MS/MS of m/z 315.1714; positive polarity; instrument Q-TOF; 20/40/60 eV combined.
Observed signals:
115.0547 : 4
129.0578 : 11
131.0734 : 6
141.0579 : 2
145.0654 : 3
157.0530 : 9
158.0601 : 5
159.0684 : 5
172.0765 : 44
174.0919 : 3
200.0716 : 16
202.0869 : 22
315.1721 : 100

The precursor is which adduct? [M+H]+. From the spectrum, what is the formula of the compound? C18H22N2O3. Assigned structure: COc1ccc2nc(C)c(C(=O)N(CCO)CC3CC3)cc2c1.
